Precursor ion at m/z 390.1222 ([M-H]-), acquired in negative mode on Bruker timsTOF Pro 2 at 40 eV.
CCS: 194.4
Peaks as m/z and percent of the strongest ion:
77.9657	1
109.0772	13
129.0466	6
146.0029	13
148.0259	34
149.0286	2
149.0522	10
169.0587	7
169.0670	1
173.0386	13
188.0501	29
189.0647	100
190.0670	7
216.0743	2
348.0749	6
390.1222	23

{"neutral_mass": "391.1290", "precursor_ion": "C15H19F3N5O2S-", "fragments": "189.0647 C8H8F3N2-, 188.0501 C6H10N3O2S-, 173.0386 C6H9N2O2S-", "formula": "C15H20F3N5O2S", "groups": "sulfonamide, imidazole, trifluoromethyl", "smiles": "CC(C)n1cnc(S(=O)(=O)NCC2CCc3nc(C(F)(F)F)cn3C2)c1"}
